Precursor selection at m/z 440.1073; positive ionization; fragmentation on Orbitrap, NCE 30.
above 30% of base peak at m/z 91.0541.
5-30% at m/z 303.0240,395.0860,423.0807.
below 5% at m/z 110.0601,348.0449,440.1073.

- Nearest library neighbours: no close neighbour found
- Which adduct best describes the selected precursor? [M+H]+
- Formula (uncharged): C21H22BrN5O
- Write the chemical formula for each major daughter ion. 423.0807 C21H20BrN4O+, 395.0860 C20H20BrN4+, 303.0240 C13H12BrN4+, 91.0541 C7H7+
- Candidate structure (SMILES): NC(=O)C1CCN(c2nnc(-c3cccc(Br)c3)n2Cc2ccccc2)CC1
